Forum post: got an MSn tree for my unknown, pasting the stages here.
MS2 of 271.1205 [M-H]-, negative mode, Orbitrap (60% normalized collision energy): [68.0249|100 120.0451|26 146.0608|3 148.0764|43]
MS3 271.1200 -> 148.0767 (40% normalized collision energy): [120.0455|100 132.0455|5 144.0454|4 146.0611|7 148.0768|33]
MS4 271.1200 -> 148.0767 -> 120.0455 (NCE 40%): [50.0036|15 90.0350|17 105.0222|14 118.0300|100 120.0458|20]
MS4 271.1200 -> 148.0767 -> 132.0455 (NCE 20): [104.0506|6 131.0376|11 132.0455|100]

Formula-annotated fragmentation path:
C14H15N4O2- -(C5H5N3O)-> C9H10NO- -(C2H4)-> C7H6NO-
C14H15N4O2- -(C5H5N3O)-> C9H10NO- -(CH4)-> C8H6NO-
1. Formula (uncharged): C14H16N4O2
2. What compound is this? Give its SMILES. CC(C(=O)N1CCCc2cccc(O)c21)n1cncn1
